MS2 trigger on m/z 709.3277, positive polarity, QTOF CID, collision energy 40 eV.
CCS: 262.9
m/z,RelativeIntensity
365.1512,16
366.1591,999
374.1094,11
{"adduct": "[2M+Na]+", "formula": "C19H22FN3O2", "fragments": "366.1591 C19H22FN3NaO2+"}
